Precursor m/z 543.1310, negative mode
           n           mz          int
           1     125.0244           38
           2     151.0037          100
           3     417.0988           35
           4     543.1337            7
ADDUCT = [M-H]-
NEUTRAL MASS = 544.1369
FORMULA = C30H24O10
SMILES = Oc1cc(O)c2c(c1)OC(c1ccc(O)cc1)C(c1c(O)cc(O)c3c1OC(c1ccc(O)cc1)C(O)C3)C2=O
INSTRUMENT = Orbitrap ID-X
COLLISION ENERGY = NCE 20%
